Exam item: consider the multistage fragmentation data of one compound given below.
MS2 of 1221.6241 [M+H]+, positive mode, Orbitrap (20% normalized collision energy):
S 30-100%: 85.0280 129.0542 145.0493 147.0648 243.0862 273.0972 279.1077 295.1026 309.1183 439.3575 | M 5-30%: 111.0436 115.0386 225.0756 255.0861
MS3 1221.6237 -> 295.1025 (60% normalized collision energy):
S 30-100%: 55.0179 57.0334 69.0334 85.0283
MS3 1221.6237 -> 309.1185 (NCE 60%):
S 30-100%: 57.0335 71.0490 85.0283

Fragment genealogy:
C59H97O26+ -(C48H78O17)-> C11H19O9+
C59H97O26+ -(C47H76O17)-> C12H21O9+
Question: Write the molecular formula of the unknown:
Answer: C59H96O26
Question: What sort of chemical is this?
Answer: Lipids and lipid-like molecules > Prenol lipids
Question: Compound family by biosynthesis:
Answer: Terpenoids > Triterpenoids
Question: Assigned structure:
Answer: CC1OC(OC2C(CO)OC(OCC3OC(OC(=O)C45CCC(C)(C)CC4C4=CCC6C7(C)CCC(OC8OCC(O)C(O)C8OC8OC(CO)C(O)C(O)C8O)C(C)(C)C7CCC6(C)C4(C)CC5)C(O)C(O)C3O)C(O)C2O)C(O)C(O)C1O
Question: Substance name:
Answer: Ciwujianoside A1
